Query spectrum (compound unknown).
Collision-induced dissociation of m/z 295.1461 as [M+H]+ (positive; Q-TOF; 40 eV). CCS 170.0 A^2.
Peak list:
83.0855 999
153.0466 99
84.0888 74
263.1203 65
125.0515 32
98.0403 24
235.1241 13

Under [M+H]+, neutral M equals 295.1461 - 1.0073 = 294.1388 Da.
Accurate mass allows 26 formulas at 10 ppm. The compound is C15H19FN2O3 (+2.9 ppm, 7 rings plus double bonds).
Product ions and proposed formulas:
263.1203 C14H16FN2O2+, loss of methanol (CH4O)
153.0466 C7H6FN2O+, loss of C8H14O2
125.0515 C6H6FN2+, loss of C9H14O3
83.0855 C6H11+, loss of C9H9FN2O3
Candidate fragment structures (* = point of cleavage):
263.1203 *C(=O)Nc1cc(NC(=O)C2(C)CCCC2)ccc1F
125.0515 *Nc1ccc(F)c(N*)c1
83.0855 *C1(C)CCCC1
Everything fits methyl N-[2-fluoro-5-(1-methylcyclopentaneamido)phenyl]carbamate, C15H19FN2O3, SMILES COC(=O)Nc1cc(NC(=O)C2(C)CCCC2)ccc1F.
